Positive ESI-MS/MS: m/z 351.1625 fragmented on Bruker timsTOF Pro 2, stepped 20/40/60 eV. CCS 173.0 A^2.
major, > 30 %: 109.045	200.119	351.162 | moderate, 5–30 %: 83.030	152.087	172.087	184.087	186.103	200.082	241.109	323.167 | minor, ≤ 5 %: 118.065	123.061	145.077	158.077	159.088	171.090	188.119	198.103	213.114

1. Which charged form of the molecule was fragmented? [M+H]+
2. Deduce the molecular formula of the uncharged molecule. C20H19FN4O
3. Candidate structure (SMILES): N#Cc1cc2c(nc1N1CCN(Cc3cccc(F)c3)C(=O)C1)CCC2
